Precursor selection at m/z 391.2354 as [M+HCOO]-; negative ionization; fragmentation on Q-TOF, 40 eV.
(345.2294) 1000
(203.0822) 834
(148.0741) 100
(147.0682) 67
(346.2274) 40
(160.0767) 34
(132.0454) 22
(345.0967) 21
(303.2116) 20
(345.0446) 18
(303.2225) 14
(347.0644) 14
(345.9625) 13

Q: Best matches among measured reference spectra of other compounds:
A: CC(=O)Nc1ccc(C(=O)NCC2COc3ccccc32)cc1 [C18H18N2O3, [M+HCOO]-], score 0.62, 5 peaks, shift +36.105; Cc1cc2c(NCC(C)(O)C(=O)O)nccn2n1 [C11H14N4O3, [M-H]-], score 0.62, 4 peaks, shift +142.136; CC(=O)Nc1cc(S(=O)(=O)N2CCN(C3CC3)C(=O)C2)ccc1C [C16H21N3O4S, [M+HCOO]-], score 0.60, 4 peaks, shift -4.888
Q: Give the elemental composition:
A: C19H30N4O2
Q: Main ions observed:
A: 345.2294 C19H29N4O2-; 203.0822 C11H11N2O2-; 160.0767 C10H10NO-
Q: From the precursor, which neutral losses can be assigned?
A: CH2O2 (formic acid from the adduct) to 345.2294
Q: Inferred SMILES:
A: CC(=O)Nc1ccc(CCNC(=O)N2CCN(CC(C)C)CC2)cc1
